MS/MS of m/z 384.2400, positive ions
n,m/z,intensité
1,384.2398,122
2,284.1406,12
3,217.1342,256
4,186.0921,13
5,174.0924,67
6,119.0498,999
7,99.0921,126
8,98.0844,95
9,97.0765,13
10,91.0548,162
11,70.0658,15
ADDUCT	[M+H]+
NEUTRAL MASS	383.2321
FORMULA	C21H29N5O2
SMILES	N1(C)CCN(Cc2cccc(C(=O)N3CCC(c4nc(C)no4)CC3)c2)CC1
INSTRUMENT	Bruker timsTOF Pro 2
COLLISION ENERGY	40 eV
CCS	187.1
